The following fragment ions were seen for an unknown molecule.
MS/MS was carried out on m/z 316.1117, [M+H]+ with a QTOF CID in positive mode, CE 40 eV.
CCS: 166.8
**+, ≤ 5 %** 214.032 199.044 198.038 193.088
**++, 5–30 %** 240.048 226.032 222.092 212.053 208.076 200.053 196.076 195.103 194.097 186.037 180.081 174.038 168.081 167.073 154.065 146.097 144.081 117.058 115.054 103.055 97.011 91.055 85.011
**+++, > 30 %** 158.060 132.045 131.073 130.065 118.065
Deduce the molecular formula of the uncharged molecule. C16H17N3O2S. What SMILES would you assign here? COC1Cc2ccccc2N(C(=O)c2snnc2C2CC2)C1.
